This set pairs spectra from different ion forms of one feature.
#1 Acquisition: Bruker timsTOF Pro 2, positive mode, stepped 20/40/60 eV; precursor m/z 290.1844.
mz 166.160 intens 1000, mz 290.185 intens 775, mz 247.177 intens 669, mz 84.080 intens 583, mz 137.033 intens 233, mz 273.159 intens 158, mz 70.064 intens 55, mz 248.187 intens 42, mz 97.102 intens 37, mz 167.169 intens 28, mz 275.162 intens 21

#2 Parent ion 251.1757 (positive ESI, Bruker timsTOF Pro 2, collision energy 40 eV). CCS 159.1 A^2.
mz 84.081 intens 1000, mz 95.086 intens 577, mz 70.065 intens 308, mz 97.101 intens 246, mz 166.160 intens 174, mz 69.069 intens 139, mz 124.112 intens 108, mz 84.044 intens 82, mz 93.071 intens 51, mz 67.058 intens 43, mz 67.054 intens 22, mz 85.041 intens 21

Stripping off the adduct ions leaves 267.1952 from 290.1844 as [M+Na]+; 267.1950 from 251.1757 as [M+H-NH3]+.
{"formula": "C14H25N3O2", "fragments": "from the [M+Na]+ precursor, 273.159 C14H22N2NaO2+, 247.177 C13H24N2NaO+, 166.160 C11H20N+, 137.033 C4H6N2NaO2+, 84.080 C5H10N+", "smiles": "C=CCN(CCC(=O)NC(N)=O)CC1CCCCC1"}
